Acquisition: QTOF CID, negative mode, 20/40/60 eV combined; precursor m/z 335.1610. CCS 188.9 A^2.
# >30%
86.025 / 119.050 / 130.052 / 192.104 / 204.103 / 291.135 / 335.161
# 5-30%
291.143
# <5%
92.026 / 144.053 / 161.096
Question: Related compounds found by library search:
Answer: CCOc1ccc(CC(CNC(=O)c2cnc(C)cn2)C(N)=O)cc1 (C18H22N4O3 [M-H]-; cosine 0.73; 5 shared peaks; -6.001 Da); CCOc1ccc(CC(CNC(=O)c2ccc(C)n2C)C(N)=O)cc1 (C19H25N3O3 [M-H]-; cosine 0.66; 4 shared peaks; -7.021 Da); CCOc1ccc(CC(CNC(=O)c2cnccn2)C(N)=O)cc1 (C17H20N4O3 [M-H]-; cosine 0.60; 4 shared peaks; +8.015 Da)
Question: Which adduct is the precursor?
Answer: [M-H]-
Question: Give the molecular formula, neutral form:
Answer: C17H24N2O5
Question: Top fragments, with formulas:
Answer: 291.135 C15H19N2O4-, 130.052 C5H8NO3-, 86.025 C3H4NO2-
Question: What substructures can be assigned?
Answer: amide, benzene ring
Question: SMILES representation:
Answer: C1COCC(C(=O)NCC(Cc2ccc(OCC)cc2)C(N)=O)O1
